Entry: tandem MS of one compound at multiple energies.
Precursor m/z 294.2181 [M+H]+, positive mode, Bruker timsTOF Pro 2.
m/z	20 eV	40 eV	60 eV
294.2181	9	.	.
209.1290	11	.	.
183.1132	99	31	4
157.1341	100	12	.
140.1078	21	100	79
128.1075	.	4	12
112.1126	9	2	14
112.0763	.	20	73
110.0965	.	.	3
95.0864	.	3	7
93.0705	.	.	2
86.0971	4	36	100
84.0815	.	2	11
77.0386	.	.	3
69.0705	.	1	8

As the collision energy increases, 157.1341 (C8H17N2O+) gives way to 86.0971 (C5H12N+) as the dominant ion.
fragments: 209.1290 C11H17N2O2+; 183.1132 C9H15N2O2+; 157.1341 C8H17N2O+; 140.1078 C8H14NO+; 128.1075 C7H14NO+; 112.1126 C7H14N+; 112.0763 C6H10NO+; 86.0971 C5H12N+
formula: C16H27N3O2
smiles: O=C(NCCC(=O)N1CCCCC1)NCCC1=CCCC1
